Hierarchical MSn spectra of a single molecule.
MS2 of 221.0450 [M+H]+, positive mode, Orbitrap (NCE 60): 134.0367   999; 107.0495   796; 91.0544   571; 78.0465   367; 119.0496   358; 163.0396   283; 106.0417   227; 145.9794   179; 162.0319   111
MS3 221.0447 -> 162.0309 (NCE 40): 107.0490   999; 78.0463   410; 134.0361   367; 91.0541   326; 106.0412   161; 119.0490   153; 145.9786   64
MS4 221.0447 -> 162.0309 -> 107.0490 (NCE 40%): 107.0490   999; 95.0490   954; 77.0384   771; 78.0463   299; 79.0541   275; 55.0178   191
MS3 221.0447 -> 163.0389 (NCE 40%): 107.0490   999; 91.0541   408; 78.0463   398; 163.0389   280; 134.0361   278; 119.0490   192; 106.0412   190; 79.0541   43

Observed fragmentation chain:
C11H9O5+ -(C2H3O2)-> C9H6O3+
C11H9O5+ -(C2H2O2)-> C9H7O3+
Formula: C11H8O5
Class: Coumarins and derivatives
Smiles: O=C(O)COc1ccc2ccc(=O)oc2c1
